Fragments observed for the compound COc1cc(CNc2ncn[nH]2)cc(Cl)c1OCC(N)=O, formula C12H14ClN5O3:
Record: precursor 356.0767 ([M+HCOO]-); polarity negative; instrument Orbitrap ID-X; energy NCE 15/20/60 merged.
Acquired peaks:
picco 82.0276: 4; picco 83.0355: 13; picco 196.0156: 4; picco 250.0483: 17; picco 253.0480: 5; picco 274.0926: 2; picco 278.0431: 20; picco 310.0692: 100
